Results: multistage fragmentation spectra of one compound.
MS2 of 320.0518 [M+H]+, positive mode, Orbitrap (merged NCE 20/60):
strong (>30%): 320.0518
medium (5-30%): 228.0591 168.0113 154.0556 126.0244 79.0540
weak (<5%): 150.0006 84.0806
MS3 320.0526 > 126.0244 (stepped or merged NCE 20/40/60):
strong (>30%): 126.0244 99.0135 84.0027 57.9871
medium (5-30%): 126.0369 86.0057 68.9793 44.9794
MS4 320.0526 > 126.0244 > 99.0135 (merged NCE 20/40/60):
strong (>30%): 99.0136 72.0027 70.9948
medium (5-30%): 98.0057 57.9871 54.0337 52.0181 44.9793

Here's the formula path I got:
C14H14N3O2S2+ -(C9H8NO2S)-> C5H6N2S+ -(CHN)-> C4H5NS+
Which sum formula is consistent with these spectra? C14H13N3O2S2. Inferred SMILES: O=S1(=O)N=C(Nc2nc3c(s2)CCCC3)c2ccccc21.
